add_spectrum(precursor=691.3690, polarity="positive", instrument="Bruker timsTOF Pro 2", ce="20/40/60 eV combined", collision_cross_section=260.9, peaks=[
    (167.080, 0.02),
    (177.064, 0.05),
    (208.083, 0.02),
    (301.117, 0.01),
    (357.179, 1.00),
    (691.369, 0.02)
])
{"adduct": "[2M+Na]+", "formula": "C18H26N2O4", "smiles": "COC1CC(C(N)=O)N(C(=O)COc2ccccc2C(C)(C)C)C1"}
